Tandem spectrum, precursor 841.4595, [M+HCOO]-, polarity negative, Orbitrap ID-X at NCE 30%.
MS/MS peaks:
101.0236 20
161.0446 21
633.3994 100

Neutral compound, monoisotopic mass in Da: 796.4609. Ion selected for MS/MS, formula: C43H69O16-. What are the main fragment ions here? 633.3994 C36H57O9-. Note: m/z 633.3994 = C36H57O9-. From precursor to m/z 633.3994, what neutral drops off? C7H12O7. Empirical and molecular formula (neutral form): C42H68O14. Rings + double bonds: 9. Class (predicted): Prenol lipids. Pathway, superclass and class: Terpenoids; Triterpenoids; Oleanane triterpenoids. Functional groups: ester; alcohol; glycoside. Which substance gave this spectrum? Eclalbasaponin I. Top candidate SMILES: CC1(C)CCC2(C(=O)OC3OC(CO)C(O)C(O)C3O)C(O)CC3(C)C(=CCC4C5(C)CCC(OC6OC(CO)C(O)C(O)C6O)C(C)(C)C5CCC43C)C2C1.
